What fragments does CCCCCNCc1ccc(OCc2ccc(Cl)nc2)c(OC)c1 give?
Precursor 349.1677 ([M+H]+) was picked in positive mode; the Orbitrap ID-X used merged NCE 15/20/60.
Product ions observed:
             m/z (Th)    relative abundance                   ion
-----------------------------------------------------------------
              90.0334                     5                C6H4N+
              98.9992                     2
             126.0101                   100              C6H5ClN+
             262.0630                    68          C14H13ClNO2+
